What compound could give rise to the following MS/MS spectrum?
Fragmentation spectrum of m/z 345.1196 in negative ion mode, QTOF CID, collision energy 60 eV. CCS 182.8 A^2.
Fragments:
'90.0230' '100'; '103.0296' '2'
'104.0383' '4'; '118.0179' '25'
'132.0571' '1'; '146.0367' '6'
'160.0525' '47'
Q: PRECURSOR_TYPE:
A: [M-H]-
Q: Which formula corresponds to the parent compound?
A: C17H19FN4OS
Q: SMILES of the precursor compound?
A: CN(CC1CC(F)CN1Cc1cccs1)C(=O)c1c[nH]c(C#N)c1
